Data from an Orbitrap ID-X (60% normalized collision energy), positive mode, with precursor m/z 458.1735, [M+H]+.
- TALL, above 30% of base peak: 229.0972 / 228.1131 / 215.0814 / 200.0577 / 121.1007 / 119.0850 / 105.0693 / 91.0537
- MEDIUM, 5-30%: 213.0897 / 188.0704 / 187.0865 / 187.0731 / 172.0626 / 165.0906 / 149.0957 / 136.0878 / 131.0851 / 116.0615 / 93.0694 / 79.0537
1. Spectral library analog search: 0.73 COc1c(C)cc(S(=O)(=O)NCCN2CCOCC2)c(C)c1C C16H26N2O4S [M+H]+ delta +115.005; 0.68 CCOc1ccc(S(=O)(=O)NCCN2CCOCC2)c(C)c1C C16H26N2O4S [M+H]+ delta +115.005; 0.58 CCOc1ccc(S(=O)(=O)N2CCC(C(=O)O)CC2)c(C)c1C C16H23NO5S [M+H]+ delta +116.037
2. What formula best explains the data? C23H27N3O5S
3. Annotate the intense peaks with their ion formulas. 228.1131 C13H14N3O+; 215.0814 C12H11N2O2+; 105.0693 C8H9+
4. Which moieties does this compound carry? methoxy, sulfonamide, benzene ring
5. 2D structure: COc1ccc(-c2ccc(=O)n(CCNS(=O)(=O)c3cc(C)c(OC)c(C)c3C)n2)cc1
